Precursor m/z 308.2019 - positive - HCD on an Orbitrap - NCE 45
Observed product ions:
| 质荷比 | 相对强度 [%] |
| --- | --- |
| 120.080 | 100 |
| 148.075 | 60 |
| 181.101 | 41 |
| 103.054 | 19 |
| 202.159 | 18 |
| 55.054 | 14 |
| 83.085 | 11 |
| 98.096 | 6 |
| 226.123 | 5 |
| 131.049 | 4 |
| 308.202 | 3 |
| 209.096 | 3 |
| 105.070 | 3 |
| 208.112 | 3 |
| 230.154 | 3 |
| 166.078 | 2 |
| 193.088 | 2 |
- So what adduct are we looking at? [M+H]+
- What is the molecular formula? C21H25NO
- Which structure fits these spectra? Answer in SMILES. C1CCCCC1NC(=O)C(C)(c1ccccc1)c1ccccc1
- Can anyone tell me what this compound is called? N-cyclohexyl-2,2-diphenylpropanamide
